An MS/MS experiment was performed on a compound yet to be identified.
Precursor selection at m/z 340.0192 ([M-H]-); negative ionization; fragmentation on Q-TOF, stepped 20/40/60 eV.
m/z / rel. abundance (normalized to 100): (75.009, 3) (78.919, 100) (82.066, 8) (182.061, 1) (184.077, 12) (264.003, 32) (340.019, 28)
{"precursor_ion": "C14H15BrNO4-", "fragments": "264.003 C12H11BrNO-; 184.077 C12H10NO-; 82.066 C5H8N-; 78.919 Br-", "formula": "C14H16BrNO4", "smiles": "COCC1(C(=O)O)CCCN1C(=O)c1cccc(Br)c1"}
